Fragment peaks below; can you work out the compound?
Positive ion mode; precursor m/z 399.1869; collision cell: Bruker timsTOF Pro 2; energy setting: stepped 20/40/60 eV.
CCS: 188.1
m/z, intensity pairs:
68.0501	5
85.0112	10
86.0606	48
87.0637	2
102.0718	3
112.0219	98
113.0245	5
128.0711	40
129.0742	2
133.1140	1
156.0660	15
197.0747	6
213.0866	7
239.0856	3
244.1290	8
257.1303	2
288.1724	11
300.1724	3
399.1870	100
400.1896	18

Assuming [M+H]+, subtracting the adduct gives 399.1869 - 1.0073 = 398.1796 Da for the neutral.
Neutral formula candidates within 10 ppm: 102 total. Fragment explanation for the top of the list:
C11H27FN10OS2 +0.4 ppm, 93%
C15H28F2N4O4S -0.8 ppm, 93%
C16H32FN2O4PS -2.1 ppm, 93%
C18H27FN4O3S +2.1 ppm, 93%
The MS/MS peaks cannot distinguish C18H27FN4O3S from C11H27FN10OS2. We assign C18H27FN4O3S (+2.1 ppm error, RDBE 7).
Identify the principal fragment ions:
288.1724 C13H23FN3O3+, loss of C5H5NS
244.1290 C11H19FN3S+, loss of C7H9NO3
213.0866 C10H14FN2S+, loss of C8H14N2O3
156.0660 C7H10NO3+, loss of C11H18FN3S
128.0711 C6H10NO2+, loss of C12H18FN3OS
112.0219 C5H6NS+, loss of C13H22FN3O3
86.0606 C4H8NO+, loss of C14H20FN3O2S
The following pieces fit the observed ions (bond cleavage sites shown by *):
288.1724 *N1CC(F)CC1CN(C)C(=O)C1CC(O)CN1C(C)=O
244.1290 *N(C)CC1CC(F)CN1Cc1scnc1C
213.0866 *CC1CC(F)CN1Cc1scnc1C
156.0660 *C(=O)C1CC(O)CN1C(C)=O
All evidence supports C18H27FN4O3S with the connectivity CC(=O)N1CC(O)CC1C(=O)N(C)CC1CC(F)CN1Cc1scnc1C.
